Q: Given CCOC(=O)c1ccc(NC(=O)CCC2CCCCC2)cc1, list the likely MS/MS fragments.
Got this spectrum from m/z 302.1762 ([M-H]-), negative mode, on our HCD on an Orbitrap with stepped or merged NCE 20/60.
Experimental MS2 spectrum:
**MAJOR [> 30 %]** 302.1761 [C18H24NO3-]
**MODERATE [5–30 %]** 92.0500 [C6H6N-] 135.0319 [C7H5NO2-] 136.0398 [C7H6NO2-] 164.0709 [C9H10NO2-] 229.1463 [C15H19NO-] 230.1542 [C15H20NO-] 274.1441 [C16H20NO3-]
**MINOR [≤ 5 %]** 91.0422 [C6H5N-] 122.0242 123.0320
